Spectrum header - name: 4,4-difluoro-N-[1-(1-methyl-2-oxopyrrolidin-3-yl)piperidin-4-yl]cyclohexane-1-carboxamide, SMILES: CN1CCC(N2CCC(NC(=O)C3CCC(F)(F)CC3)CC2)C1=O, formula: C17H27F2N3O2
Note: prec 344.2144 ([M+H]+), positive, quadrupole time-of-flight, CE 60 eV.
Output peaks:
Dominant [> 30 %]: 99.062 [C6H8F+]; 99.092 [C5H11N2+]; 110.097 [C7H12N+]; 127.087 [C6H11N2O+]
Intermediate [5–30 %]: 77.039 [C6H5+]; 79.055; 82.065 [C5H8N+]; 83.073 [C5H9N+]; 98.060 [C5H8NO+]; 112.113 [C7H14N+]; 119.067 [C6H9F2+]; 122.097 [C8H12N+]; 124.076; 196.114; 210.130; 230.136 [C12H18F2NO+]
CCS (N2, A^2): 183.8
